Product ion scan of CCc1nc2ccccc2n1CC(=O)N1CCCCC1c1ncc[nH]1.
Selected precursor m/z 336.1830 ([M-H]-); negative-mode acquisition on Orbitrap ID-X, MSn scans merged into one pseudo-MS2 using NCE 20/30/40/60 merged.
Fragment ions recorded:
m/z: 336.1824 202.0979 185.0717 157.0770 150.1035 144.0693 143.0615 141.0458 133.0769 117.0459 106.0537 41.9983
I: 65 23 38 52 100 9 9 16 21 20 35 34
